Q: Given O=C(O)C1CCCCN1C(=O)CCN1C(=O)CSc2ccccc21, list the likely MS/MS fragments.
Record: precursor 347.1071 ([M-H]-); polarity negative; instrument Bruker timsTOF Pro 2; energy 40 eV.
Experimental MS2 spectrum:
mass        height [%]
-----------------------
128.070     2
134.007     4
136.023     24
136.077     13
138.092     5
164.018     100
182.083     8
CCS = 252.5
